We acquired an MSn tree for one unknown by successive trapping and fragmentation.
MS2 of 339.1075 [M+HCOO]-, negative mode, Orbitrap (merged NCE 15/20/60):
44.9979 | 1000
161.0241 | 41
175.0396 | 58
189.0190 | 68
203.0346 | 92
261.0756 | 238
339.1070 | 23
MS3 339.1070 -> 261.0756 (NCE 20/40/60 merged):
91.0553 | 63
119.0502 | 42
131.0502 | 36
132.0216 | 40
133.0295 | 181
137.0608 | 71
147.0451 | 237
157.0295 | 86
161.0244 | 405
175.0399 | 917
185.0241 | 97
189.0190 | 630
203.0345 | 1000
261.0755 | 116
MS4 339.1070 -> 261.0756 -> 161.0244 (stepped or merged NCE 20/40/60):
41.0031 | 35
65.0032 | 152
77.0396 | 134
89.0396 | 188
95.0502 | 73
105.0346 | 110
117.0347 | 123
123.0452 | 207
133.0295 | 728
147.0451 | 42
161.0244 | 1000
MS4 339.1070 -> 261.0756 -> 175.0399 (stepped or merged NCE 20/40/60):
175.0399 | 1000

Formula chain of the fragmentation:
C16H19O8- -(C2H6O3)-> C14H13O5- -(C5H8O2)-> C9H5O3-
C16H19O8- -(C2H6O3)-> C14H13O5- -(C4H6O2)-> C10H7O3-
1. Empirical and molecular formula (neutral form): C15H18O6
2. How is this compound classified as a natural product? Shikimates and Phenylpropanoids > Coumarins
3. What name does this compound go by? Angelitriol
4. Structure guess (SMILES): COc1cc2oc(=O)ccc2cc1C(O)C(O)C(C)(C)O
5. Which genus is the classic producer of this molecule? Angelica
